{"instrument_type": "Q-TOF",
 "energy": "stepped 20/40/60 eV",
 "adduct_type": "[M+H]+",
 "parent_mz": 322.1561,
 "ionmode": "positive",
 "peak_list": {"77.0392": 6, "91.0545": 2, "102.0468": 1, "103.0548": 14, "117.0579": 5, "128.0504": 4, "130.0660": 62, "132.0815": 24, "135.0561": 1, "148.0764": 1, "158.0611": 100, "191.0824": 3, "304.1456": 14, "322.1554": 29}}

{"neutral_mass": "321.1477", "precursor_ion": "C19H20N3O2+", "fragments": "304.1456 C19H18N3O+, 158.0611 C10H8NO+, 132.0815 C9H10N+, 130.0660 C9H8N+, 77.0392 C6H5+", "neutral_losses": "H2O (water) to 304.1456", "diagnostic_ions": "77.0392 = phenyl", "formula": "C19H19N3O2", "rdbe": "12", "groups": "amide; benzene ring; indole", "smiles": "CCC(=O)Nc1cccc(NC(=O)c2cccc3c2ccn3C)c1", "name": "1-methyl-N-(3-propanamidophenyl)-1H-indole-4-carboxamide"}
